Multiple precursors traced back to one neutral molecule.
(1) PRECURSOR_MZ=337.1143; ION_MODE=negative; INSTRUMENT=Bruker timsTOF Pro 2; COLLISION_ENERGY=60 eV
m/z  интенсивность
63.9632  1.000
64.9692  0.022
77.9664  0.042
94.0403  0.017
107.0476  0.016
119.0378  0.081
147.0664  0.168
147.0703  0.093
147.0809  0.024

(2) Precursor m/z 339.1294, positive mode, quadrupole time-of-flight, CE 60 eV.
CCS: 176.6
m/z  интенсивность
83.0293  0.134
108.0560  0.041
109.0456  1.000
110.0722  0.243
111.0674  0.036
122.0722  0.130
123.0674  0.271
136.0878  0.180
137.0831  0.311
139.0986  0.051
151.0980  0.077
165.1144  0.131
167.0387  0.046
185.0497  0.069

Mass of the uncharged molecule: 338.1216 from 337.1143 as [M-H]-, 338.1221 from 339.1294 as [M+H]+.
Which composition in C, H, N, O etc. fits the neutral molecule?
C15H19FN4O2S
Main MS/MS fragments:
from the [M-H]- precursor, 147.0703 C4H11N4S-; 147.0664 C7H7N4-; 77.9664 NO2S-; 63.9632 O2S-
Top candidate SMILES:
Cn1c(CNS(=O)(=O)Cc2ccc(F)cc2)nnc1C1CCC1
Common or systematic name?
N-[(5-cyclobutyl-4-methyl-4H-1,2,4-triazol-3-yl)methyl]-1-(4-fluorophenyl)methanesulfonamide
